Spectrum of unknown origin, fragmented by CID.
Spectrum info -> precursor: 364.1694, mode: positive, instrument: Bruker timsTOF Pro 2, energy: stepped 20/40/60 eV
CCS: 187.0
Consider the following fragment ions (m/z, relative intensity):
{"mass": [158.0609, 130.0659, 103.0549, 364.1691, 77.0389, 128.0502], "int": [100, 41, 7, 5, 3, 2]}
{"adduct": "[M+H]+", "neutral_mass": "363.1617", "fragments": "158.0609 C10H8NO+, 130.0659 C9H8N+", "diagnostic_ions": "77.0389 = phenyl", "formula": "C18H25N3O3S", "groups": "amide, sulfonamide, benzene ring, indole, piperidine", "smiles": "CCS(=O)(=O)N(C)C1CCN(C(=O)c2cccc3c2ccn3C)CC1"}
